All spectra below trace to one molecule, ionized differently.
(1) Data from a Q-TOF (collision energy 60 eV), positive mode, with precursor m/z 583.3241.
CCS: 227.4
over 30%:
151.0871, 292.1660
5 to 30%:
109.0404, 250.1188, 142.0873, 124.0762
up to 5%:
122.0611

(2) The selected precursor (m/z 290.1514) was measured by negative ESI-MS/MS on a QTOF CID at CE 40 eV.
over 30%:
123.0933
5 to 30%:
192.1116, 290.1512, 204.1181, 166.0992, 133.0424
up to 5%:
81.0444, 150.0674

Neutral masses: 291.1584 from 583.3241 as [2M+H]+, 291.1587 from 290.1514 as [M-H]-.
1. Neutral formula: C15H21N3O3
2. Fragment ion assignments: from the [2M+H]+ precursor, 292.1660 C15H22N3O3+, 250.1188 C12H16N3O3+, 151.0871 C8H11N2O+, 142.0873 C7H12NO2+, 109.0404 C5H5N2O+
3. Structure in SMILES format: Cc1nn(C(C)C)cc1C(=O)N1C2CCC1C(C(=O)O)C2
